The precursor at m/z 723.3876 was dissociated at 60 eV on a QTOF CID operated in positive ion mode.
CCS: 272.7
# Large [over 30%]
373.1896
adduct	[2M+Na]+
neutral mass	350.1994
formula	C22H26N2O2
fragments	373.1896 C22H26N2NaO2+
